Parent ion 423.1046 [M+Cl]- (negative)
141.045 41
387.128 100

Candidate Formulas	C22H20N4OS (-1.5 ppm), C11H17FN10O5 (-4.0 ppm), C19H21FN4O2S (-4.4 ppm); 64 CHNOPSFCl formulas within 5 ppm
Formula	C22H20N4OS
Smiles	c1(N2CCN(C(=O)c3csc(-c4cc5ccccc5[nH]4)n3)CC2)ccccc1
Instrument	Orbitrap ID-X
Collision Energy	NCE 15/20/60 merged
